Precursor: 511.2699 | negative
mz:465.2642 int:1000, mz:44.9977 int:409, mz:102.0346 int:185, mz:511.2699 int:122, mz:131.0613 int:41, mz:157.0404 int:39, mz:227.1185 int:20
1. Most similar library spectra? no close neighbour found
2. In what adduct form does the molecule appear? [M+HCOO]-
3. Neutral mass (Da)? 466.2733
4. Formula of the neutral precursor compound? C30H34N4O
5. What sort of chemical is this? Piperazines
6. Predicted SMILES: N#Cc1ccc(CNC(=O)CCCCCN2CCN(c3ccccc3-c3ccccc3)CC2)cc1
7. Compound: 4-(1,1'-Biphenyl)-2-yl-N-((4-cyanophenyl)methyl)-1-piperazinehexanamide
8. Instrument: Orbitrap ID-X, MSn scans merged into one pseudo-MS2
9. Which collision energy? stepped or merged NCE 15/20/40/60
